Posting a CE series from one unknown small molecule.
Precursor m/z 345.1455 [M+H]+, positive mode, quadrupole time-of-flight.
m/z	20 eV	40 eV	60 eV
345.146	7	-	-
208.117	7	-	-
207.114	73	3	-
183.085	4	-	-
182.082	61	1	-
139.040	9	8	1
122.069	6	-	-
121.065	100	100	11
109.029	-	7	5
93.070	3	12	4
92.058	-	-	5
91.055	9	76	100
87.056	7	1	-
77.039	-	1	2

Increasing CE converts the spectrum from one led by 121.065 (C8H9O+) to one led by 91.055 (C7H7+).
{"fragments": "207.114 C11H15N2O2+; 182.082 C9H12NO3+; 121.065 C8H9O+; 93.070 C7H9+; 91.055 C7H7+", "formula": "C18H20N2O5", "smiles": "COc1ccccc1CNC(=O)NCCOc1ccc2c(c1)OCO2", "name": "3-[2-(1,3-dioxaindan-5-yloxy)ethyl]-1-[(2-methoxyphenyl)methyl]urea"}
